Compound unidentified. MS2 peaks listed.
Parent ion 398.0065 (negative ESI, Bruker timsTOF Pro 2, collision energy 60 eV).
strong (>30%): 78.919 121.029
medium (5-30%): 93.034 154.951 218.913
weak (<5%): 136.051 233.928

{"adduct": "[M-H]-", "neutral_mass": "399.0140", "precursor_ion": "C16H17BrNO4S-", "formula": "C16H18BrNO4S", "rdbe": "8", "groups": "methoxy, sulfonamide, benzene ring, aryl bromide", "smiles": "S(=O)(=O)(NCCc1ccc(OC)c(OC)c1)c1ccc(Br)cc1"}
